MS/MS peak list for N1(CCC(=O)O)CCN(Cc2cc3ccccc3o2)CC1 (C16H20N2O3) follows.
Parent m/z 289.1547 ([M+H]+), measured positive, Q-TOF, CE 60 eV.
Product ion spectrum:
large (above 30% of base peak) | 77.039	131.049
medium (5-30%) | 102.046	103.054	105.034
